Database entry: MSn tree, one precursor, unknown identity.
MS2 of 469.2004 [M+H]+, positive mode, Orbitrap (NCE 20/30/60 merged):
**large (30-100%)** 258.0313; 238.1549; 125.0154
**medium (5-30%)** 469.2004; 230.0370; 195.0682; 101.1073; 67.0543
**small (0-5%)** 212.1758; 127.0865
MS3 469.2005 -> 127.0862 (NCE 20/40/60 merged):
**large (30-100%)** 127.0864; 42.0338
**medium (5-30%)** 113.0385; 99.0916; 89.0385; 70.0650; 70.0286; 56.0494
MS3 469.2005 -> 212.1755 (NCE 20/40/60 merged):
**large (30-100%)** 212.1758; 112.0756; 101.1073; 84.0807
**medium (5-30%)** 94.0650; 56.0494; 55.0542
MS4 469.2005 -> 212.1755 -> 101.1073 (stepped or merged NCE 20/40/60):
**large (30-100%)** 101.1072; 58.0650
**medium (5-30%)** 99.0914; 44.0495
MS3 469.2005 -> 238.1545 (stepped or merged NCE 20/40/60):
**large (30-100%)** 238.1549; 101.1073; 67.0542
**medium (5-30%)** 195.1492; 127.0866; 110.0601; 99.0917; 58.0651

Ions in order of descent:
C25H30ClN4O3+ -(C19H19ClN2O2)-> C6H11N2O+
C25H30ClN4O3+ -(C14H8ClNO2)-> C11H22N3O+ -(C6H9NO)-> C5H13N2+
C25H30ClN4O3+ -(C13H10ClNO)-> C12H20N3O2+
formula	C25H29ClN4O3
smiles	CN1CCN(C(=O)C2CCN(C(=O)c3cc4occc4n3Cc3ccc(Cl)cc3)CC2)CC1
name	1-(1-{4-[(4-CHLOROPHENYL)METHYL]-4H-FURO[3,2-B]PYRROLE-5-CARBONYL}PIPERIDINE-4-CARBONYL)-4-METHYLPIPERAZINE
